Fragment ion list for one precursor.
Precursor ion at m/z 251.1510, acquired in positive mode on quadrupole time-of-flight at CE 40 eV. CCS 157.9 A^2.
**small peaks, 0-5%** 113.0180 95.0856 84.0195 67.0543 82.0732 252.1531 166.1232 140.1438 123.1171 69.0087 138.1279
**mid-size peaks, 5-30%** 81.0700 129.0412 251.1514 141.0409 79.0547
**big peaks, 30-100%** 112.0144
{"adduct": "[M+H]+", "formula": "C12H18N4O2", "smiles": "O=C(c1nc(=O)[nH][nH]1)N1CCC2(CCCCC2)C1"}
